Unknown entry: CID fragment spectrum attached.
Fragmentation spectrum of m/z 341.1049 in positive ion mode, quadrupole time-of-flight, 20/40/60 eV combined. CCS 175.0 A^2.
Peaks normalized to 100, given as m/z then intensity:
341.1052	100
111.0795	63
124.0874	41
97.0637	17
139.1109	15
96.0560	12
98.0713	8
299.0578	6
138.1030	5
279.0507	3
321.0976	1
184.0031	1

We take [M+H]+, so the intact neutral weighs 341.1049 - 1.0073 = 340.0976 Da.
10 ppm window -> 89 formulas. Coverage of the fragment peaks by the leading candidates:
C15H15F3N4S +2.0 ppm, 100%
C17H21FO2S2 +2.7 ppm, 100%
C9H17FN6O5S +3.3 ppm, 100%
Explained-intensity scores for C15H15F3N4S and C17H21FO2S2 are indistinguishable; the molecular formula is C15H15F3N4S (+2.0 ppm, RDBE 9).
Main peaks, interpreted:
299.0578 C12H10F3N4S+, loss of propene (C3H6)
139.1109 C7H13N3+, loss of C8H3F3NS
124.0874 C6H10N3+, loss of C9H6F3NS
111.0795 C5H9N3+, loss of C10H7F3NS
98.0713 C4H8N3+, loss of C11H8F3NS
97.0637 C4H7N3+, loss of C11H9F3NS
96.0560 C4H6N3+, loss of C11H10F3NS
The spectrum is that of 4-{[(5-methyl-4-propyl-4H-1,2,4-triazol-3-yl)methyl]sulfanyl}-2-(trifluoromethyl)benzonitrile, C15H15F3N4S, SMILES CCCn1c(C)nnc1CSc1ccc(C#N)c(C(F)(F)F)c1.
